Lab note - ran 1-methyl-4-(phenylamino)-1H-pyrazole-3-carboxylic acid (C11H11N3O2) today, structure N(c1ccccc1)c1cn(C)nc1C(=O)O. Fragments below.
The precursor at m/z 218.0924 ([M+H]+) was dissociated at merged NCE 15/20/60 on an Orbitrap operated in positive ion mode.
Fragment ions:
200.0815 100 C11H10N3O+
146.0599 17
132.0442 12
104.0492 6
95.0489 5
42.0337 5
128.0493 5
118.0649 4
155.0603 4 C10H7N2+
173.0709 3
91.0539 3
218.0915 3 C11H12N3O2+
